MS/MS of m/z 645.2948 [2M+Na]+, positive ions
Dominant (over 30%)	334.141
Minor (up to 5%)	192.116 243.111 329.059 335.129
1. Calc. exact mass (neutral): 311.1521
2. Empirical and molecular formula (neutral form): C19H21NO3
3. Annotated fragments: 334.141 C19H21NNaO3+
4. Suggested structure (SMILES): COC(C(=O)N1CCOc2ccc(C)cc2C1)c1ccccc1
5. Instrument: Bruker timsTOF Pro 2
6. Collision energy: 60 eV
7. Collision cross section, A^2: 250.6
